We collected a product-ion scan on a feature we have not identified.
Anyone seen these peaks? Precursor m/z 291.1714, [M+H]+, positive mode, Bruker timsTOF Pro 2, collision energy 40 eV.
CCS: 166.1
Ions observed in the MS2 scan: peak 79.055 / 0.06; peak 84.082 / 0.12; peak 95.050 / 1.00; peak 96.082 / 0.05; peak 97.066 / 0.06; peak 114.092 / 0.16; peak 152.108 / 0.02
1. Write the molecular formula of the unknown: C16H22N2O3
2. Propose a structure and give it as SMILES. CC(c1ccco1)N(C(=O)NC1CC2CCC1O2)C1CC1
